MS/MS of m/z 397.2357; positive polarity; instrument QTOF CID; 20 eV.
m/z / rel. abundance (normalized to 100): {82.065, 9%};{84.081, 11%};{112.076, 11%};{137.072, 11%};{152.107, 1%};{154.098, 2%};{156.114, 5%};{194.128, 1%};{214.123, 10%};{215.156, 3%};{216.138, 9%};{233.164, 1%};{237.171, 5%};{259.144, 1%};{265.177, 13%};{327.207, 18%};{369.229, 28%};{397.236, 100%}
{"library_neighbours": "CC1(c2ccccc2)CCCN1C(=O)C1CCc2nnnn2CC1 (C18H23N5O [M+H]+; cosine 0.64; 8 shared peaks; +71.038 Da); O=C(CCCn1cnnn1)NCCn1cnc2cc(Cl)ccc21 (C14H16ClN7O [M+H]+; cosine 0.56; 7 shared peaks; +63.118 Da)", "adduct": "[M+H]+", "formula": "C21H28N6O2", "precursor_ion": "C21H29N6O2+", "fragments": "327.207 C20H27N2O2+, 265.177 C12H21N6O+, 137.072 C7H9N2O+, 112.076 C6H10NO+, 84.081 C5H10N+", "diagnostic_ions": "84.081 = tetrahydropyridinium (piperidine type)", "smiles": "C(CC(=O)N1CCC(NC(=O)C2CCc3nnnn3CC2)CC1)c1ccccc1"}
